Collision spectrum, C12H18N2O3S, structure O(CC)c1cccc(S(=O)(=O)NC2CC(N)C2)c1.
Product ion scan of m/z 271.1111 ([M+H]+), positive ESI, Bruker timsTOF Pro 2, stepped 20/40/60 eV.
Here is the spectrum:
strong (>30%): 121.066 185.027
medium (5-30%): 77.040 91.056 254.086 149.071
weak (<5%): 92.027 139.075 93.034 103.054
